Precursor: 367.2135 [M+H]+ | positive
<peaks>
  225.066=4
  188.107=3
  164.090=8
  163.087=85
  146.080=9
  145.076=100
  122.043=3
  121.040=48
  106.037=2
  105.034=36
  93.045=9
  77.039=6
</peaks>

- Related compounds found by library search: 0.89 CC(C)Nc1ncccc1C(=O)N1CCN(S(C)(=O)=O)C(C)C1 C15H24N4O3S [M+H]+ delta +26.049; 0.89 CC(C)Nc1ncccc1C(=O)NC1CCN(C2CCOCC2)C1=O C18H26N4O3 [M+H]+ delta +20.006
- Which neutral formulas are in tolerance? C21H26N4O2 (+1.8 ppm), C19H31N2O3P (-2.7 ppm), C13H30N6O4S (+3.5 ppm), C18H36ClO3P (-7.7 ppm); 42 CHNOPSFCl formulas within 10 ppm
- Which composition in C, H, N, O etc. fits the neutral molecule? C21H26N4O2
- Precursor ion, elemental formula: C21H27N4O2+
- Write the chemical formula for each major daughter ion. 163.087 C9H11N2O+, 145.076 C9H9N2+, 121.040 C6H5N2O+
- Substructure-indicative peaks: 105.034 = benzoyl, 77.039 = phenyl
- Molecule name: N-(1-benzoylpiperidin-4-yl)-2-[(propan-2-yl)amino]pyridine-3-carboxamide
- Elucidated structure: CC(C)Nc1ncccc1C(=O)NC1CCN(C(=O)c2ccccc2)CC1
- Which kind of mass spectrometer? Bruker timsTOF Pro 2
- CE: 40 eV
- CCS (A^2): 194.0
